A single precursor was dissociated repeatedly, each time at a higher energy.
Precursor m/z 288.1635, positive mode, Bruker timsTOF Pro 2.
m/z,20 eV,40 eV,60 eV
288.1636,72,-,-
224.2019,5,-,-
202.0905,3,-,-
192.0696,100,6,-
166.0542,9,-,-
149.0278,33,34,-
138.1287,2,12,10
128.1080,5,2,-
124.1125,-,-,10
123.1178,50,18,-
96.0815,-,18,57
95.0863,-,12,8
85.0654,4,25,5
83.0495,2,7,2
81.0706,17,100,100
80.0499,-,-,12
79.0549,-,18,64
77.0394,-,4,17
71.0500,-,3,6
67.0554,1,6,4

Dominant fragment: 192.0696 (C7H14NO3S+) at low energy, 81.0706 (C6H9+) at high energy.
Q: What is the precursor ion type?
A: [M+H]+
Q: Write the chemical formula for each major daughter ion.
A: 192.0696 C7H14NO3S+; 149.0278 C5H9O3S+; 138.1287 C9H16N+; 124.1125 C8H14N+; 123.1178 C9H15+; 96.0815 C6H10N+; 95.0863 C7H11+; 85.0654 C5H9O+
Q: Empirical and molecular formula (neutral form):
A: C14H25NO3S
Q: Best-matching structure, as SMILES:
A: CC1CC2CCCCC2N1S(=O)(=O)CC1CCCO1
